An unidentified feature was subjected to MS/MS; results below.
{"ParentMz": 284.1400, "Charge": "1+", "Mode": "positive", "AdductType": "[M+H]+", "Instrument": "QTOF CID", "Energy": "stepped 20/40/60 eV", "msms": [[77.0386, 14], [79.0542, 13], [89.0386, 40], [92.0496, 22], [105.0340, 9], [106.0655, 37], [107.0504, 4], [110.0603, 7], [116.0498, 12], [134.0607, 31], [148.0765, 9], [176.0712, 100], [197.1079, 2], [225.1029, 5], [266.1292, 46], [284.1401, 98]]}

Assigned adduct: [M+H]+. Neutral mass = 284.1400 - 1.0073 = 283.1327 Da.
There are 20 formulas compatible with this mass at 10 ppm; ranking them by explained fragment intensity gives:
C16H17N3O2 +2.3 ppm, 99%
C13H18FN3O3 -1.8 ppm, 85%
C14H22NO3P -3.6 ppm, 84%
Fragments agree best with C16H17N3O2, which has 10 rings plus double bonds and a +2.3 ppm error.
Reading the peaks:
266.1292 C16H16N3O+, loss of water (H2O)
176.0712 C10H10NO2+, loss of C6H8N2
134.0607 C8H8NO+, loss of C8H10N2O
106.0655 C7H8N+, loss of C9H10N2O2
89.0386 C7H5+, loss of C9H13N3O2
Bond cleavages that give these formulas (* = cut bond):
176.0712 *C(=O)c1ccc(CNC(C)=O)cc1
106.0655 *NCc1ccc(*)cc1
89.0386 *Cc1ccc(*)cc1
Conclusion: 4-(acetamidomethyl)-N-(3-methylpyridin-2-yl)benzamide, C16H17N3O2, CC(=O)NCc1ccc(C(=O)Nc2ncccc2C)cc1.
